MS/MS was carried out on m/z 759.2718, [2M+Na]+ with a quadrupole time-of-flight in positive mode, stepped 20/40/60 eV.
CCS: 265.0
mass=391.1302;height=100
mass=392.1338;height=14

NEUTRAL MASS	368.1404
FORMULA	C20H21ClN4O
